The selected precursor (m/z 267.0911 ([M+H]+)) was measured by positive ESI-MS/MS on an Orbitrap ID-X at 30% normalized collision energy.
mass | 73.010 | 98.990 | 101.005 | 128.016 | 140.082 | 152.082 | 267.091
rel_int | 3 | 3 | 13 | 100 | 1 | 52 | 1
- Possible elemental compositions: C11H14N4O2S (+0.3 ppm), C9H8F2N8 (-0.7 ppm), C9H16FN2O4P (+2.4 ppm); 12 CHNOPSFCl formulas within 5 ppm
- Assigned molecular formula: C11H14N4O2S
- Identify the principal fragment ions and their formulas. 152.082 C7H10N3O+; 128.016 C5H6NOS+; 98.990 C4H3OS+
- Top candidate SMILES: COc1nscc1CN(C)c1nccc(CO)n1
